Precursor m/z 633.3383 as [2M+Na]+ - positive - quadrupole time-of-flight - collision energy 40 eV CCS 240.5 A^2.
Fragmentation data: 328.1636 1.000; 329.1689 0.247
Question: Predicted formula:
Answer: C16H23N3O3
Question: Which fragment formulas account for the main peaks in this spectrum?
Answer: 328.1636 C16H23N3NaO3+
Question: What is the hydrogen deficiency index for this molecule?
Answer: 7
